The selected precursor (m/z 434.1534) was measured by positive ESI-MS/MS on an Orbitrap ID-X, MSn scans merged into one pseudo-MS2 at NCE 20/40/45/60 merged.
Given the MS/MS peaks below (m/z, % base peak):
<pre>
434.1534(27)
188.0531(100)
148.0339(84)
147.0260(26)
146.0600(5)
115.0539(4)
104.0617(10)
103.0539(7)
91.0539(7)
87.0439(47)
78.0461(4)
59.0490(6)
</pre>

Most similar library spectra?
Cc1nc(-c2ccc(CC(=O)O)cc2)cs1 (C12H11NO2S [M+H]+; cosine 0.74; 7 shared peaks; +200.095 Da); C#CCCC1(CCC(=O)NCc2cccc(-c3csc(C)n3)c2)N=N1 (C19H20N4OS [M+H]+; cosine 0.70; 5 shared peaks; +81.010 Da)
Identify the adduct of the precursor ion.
[M+H]+
Exact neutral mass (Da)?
433.1460
Formula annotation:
C24H23N3O3S
Substructures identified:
benzene ring, thiazole
SMILES:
Cc1ccc(-c2csc(Cn3nc(CC4OCCCO4)c4ccccc4c3=O)n2)cc1
Name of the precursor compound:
PHT-7.3
